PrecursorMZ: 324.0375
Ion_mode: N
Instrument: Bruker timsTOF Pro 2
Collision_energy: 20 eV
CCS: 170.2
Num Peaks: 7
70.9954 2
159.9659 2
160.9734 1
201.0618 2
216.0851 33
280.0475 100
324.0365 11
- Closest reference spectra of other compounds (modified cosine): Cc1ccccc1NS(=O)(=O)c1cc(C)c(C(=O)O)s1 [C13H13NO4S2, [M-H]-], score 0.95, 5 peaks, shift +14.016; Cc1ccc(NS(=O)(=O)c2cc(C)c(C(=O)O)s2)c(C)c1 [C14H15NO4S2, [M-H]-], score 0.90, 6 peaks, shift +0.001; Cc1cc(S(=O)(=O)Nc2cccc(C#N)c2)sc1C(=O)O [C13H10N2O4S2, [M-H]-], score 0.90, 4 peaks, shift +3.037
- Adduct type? [M-H]-
- Neutral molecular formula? C14H15NO4S2
- From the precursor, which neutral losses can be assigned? CO2 (carbon dioxide) to 280.0475
- Detected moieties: carboxylic acid, aniline nitrogen, sulfonamide, benzene ring, thiophene
- In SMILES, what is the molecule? CCc1ccccc1NS(=O)(=O)c1cc(C)c(C(=O)O)s1
- Compound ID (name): 5-[(2-ethylphenyl)sulfamoyl]-3-methylthiophene-2-carboxylic acid
